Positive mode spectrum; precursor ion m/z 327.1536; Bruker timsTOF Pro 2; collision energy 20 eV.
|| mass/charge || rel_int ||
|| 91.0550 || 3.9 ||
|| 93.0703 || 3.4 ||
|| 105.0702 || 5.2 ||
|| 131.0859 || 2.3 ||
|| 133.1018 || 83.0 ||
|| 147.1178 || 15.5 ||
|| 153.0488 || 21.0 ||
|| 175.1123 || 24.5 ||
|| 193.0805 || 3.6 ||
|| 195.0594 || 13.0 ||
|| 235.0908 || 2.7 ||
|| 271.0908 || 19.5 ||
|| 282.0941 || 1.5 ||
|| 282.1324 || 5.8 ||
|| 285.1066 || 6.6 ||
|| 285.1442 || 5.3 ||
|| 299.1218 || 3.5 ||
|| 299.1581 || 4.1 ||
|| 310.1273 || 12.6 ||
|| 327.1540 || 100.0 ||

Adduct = [M+H-H2O]+
Formula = C19H24N2O2S
Fragments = 310.1273 C19H20NOS+, 285.1066 C16H17N2OS+, 271.0908 C15H15N2OS+, 195.0594 C9H11N2OS+, 175.1123 C12H15O+, 153.0488 C7H9N2S+, 147.1178 C11H15+, 133.1018 C10H13+
Neutral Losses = H3N (ammonia) to 310.1273
Groups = amide; alcohol; nitrile; thiophene
Smiles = CCc1cc(C#N)c(NC(=O)CC23CC4CC(CC(O)(C4)C2)C3)s1
